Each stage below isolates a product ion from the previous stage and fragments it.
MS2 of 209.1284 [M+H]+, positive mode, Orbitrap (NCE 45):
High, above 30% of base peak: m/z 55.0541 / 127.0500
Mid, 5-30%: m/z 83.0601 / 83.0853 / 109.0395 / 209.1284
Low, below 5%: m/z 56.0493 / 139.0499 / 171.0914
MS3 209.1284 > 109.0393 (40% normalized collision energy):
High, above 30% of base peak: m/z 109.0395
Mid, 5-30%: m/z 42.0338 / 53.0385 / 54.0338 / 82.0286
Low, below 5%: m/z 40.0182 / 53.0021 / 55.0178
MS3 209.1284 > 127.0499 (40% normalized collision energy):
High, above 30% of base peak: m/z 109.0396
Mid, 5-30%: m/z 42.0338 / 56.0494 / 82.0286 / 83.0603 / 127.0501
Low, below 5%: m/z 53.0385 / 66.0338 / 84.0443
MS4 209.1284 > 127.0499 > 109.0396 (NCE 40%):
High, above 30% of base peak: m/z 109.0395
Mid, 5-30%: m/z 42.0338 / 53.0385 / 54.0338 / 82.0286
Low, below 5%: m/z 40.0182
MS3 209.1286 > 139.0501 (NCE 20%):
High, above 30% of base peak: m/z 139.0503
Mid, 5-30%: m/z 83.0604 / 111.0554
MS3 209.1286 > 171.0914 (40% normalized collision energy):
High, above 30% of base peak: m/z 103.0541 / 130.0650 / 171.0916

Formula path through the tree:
C11H17N2O2+ -(C6H12O)-> C5H5N2O+
C11H17N2O2+ -(C6H10)-> C5H7N2O2+ -(H2O)-> C5H5N2O+
C11H17N2O2+ -(C5H10)-> C6H7N2O2+
C11H17N2O2+ -(H6O2)-> C11H11N2+
Which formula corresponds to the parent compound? C11H16N2O2. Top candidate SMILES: Cn1cc(C(=O)O)c(C2CCCCC2)n1.
